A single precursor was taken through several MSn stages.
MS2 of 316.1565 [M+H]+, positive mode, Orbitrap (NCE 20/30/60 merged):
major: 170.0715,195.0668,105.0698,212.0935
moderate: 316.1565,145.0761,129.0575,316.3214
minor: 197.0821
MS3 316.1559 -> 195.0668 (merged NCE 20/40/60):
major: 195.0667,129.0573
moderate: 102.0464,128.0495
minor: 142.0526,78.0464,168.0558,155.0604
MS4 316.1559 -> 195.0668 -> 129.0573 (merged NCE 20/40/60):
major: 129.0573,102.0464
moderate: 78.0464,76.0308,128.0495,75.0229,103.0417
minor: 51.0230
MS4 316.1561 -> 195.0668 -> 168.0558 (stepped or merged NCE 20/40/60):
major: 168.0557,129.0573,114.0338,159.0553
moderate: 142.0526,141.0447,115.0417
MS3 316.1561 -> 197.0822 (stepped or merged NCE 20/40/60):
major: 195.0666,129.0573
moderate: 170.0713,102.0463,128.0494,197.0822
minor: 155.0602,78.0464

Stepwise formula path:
C19H18N5+ -(C8H11N)-> C11H7N4+ -(C2N3)-> C9H7N+
C19H18N5+ -(C8H11N)-> C11H7N4+ -(CHN)-> C10H6N3+
FORMULA	C19H17N5
SMILES	c1cccc(C(C)N=C(NC#N)Nc2cccc3ncccc23)c1
